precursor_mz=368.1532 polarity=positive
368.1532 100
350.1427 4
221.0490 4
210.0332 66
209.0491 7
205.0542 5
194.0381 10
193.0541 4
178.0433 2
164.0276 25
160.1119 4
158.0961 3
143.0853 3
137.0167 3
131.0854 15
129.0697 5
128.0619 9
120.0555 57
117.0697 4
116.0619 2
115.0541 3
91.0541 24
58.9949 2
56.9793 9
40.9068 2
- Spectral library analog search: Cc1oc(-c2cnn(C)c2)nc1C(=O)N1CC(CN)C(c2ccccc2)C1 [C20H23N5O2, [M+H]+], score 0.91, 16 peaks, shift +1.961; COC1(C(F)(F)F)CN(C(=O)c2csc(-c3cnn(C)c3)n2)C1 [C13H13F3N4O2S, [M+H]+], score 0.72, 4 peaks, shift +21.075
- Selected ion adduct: [M+H]+
- Neutral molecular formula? C19H21N5OS
- Precursor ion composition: C19H22N5OS+
- Exercise: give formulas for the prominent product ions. 194.0381 C8H8N3OS+; 164.0276 C7H6N3S+; 131.0854 C10H11+; 128.0619 C10H8+; 91.0541 C7H7+
- Proposed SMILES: Cn1cc(-c2nc(C(=O)N3CC(CN)C(c4ccccc4)C3)cs2)cn1
- Which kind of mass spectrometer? Orbitrap ID-X, MSn scans merged into one pseudo-MS2
- CE: NCE 15/20/30/40/60 merged
